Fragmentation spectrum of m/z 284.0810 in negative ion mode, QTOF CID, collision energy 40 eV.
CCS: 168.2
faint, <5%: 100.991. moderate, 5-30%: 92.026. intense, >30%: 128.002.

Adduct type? [M-H]-
Formula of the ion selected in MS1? C12H15ClN3O3-
Major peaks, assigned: 128.002 C4H3ClN3-, 92.026 C4H2N3-
How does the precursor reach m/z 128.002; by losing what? C8H12O3
Based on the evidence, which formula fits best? C12H16ClN3O3
Detected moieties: carboxylic acid, pyrimidine, aryl chloride
2D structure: O=C(O)C(CNc1ncc(Cl)cn1)C1CCOCC1
